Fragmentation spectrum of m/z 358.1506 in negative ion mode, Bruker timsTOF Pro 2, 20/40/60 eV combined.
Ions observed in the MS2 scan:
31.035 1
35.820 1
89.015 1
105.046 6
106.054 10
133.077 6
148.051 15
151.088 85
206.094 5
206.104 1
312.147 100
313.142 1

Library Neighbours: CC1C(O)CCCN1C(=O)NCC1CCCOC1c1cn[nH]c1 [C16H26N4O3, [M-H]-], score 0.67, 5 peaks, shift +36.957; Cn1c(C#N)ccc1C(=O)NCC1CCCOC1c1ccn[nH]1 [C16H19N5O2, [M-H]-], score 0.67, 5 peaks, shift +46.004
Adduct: [M+HCOO]-
Neutral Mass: 313.1539
Formula: C16H19N5O2
Fragments: 312.147 C16H18N5O2-, 151.088 C8H11N2O-, 148.051 C7H6N3O-
Rdbe: 10
Smiles: Cn1c(C#N)ccc1C(=O)NCC1CCCOC1c1cn[nH]c1
